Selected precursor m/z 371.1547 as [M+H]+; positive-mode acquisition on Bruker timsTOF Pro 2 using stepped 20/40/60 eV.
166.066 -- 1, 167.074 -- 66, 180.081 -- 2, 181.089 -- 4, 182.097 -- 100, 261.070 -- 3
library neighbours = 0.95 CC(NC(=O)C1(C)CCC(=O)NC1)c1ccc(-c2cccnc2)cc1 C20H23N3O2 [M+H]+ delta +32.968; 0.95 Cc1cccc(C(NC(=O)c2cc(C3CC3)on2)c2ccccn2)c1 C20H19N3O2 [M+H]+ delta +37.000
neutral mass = 370.1463
formula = C19H22N4O2S
precursor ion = C19H23N4O2S+
rdbe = 11
groups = sulfonamide; benzene ring; pyridine; pyrazole
smiles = Cc1ccc(C(NS(=O)(=O)c2c(C)nn(C)c2C)c2ccccn2)cc1
